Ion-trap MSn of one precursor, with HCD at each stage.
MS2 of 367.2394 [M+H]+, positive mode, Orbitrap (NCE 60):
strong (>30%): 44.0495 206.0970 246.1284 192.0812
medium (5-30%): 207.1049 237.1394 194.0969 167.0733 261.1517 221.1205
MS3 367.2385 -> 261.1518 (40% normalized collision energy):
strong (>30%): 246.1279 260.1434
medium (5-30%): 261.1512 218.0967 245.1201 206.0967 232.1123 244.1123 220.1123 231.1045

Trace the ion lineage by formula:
C23H31N2O2+ -(C4H12NO2)-> C19H19N+
1. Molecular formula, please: C23H30N2O2
2. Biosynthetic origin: Alkaloids > Tryptophan alkaloids
3. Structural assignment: C=CC(C)(C)c1[nH]c2cccc3c2c1CC1C3C(OC(C)=O)C(C)CN1C
4. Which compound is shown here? Fumigaclavine C
5. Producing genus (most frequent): Aspergillus
